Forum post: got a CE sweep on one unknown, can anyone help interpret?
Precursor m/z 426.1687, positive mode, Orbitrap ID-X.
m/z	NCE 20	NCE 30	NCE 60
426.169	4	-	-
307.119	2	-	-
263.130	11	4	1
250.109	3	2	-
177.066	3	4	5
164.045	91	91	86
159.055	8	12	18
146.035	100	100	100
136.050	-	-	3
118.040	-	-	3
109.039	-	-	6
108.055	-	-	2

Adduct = [M+H]+
Fragments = 263.130 C16H15N4+, 159.055 C9H7N2O+, 146.035 C7H4N3O+
Formula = C23H19N7O2
Smiles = Cc1cc(NC(=O)c2nn(C)c3ccccc23)ccc1NC(=O)c1cnn2cccnc12
